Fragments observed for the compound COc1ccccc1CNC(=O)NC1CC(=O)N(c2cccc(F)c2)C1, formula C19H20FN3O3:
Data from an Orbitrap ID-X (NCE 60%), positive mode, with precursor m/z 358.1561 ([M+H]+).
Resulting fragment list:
65.0385 : 4 (C5H5+) | 91.0541 : 100 (C7H7+) | 93.0698 : 30 (C7H9+) | 107.0491 : 6 (C7H7O+) |
109.0647 : 39 (C7H9O+) | 119.0603 : 23 (C7H7N2+) | 121.0648 : 90 (C8H9O+) | 122.0400 : 7 (C7H5FN+) |
135.0478 : 5 (C8H6FN+) | 136.0558 : 7 (C8H7FN+) | 150.0714 : 23 (C9H9FN+) | 178.0664 : 50 (C10H9FNO+) |
221.0724 : 5 (C11H10FN2O2+)
